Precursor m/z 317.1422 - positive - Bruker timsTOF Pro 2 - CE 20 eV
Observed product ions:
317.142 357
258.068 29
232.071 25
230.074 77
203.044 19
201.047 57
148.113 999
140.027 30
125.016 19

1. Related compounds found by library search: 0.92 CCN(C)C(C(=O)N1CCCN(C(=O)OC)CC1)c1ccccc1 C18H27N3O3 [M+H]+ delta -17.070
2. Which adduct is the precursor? [M+H]+
3. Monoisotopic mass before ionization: 316.1342
4. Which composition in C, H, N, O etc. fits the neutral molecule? C18H21ClN2O
5. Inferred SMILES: CCN(C)C(C(=O)NCc1ccc(Cl)cc1)c1ccccc1
